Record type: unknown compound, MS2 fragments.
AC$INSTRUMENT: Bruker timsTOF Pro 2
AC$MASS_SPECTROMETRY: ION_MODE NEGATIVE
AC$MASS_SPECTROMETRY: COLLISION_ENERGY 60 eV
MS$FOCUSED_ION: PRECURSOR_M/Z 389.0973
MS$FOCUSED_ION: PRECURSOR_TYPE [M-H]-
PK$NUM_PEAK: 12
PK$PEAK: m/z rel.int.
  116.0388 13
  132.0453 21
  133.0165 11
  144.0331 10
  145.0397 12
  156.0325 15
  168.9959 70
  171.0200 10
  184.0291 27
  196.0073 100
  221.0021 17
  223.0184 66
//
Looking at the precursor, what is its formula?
C19H18FN2O4S-
Peak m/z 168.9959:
C7H5O3S-
Neutral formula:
C19H19FN2O4S
Anyone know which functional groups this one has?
sulfone, methoxy, benzene ring
Propose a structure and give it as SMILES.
COc1cc(Cc2noc(C(F)Cc3ccccc3)n2)ccc1S(C)(=O)=O
